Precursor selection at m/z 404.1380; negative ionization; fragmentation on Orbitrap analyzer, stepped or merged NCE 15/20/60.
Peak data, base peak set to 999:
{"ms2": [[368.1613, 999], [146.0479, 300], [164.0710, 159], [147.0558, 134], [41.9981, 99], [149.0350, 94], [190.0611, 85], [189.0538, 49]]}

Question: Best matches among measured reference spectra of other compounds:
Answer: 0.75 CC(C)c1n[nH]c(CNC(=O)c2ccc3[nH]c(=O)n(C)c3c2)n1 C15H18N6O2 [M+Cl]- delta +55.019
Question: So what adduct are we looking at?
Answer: [M+Cl]-
Question: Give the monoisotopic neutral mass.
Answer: 369.1689
Question: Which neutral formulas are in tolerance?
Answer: C20H23N3O4 (-0.7 ppm), C17H27ClF3NO2 (+1.0 ppm), C16H27F3NO3P (+1.4 ppm), C16H30F2NO2PS (-4.6 ppm), C23H22F3N (-5.0 ppm); 32 CHNOPSFCl formulas within 5 ppm
Question: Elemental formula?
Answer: C20H23N3O4
Question: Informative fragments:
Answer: 41.9981 = cyanate
Question: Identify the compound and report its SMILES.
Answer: COc1cc(C)c(C(C)NC(=O)c2ccc3[nH]c(=O)n(C)c3c2)cc1OC
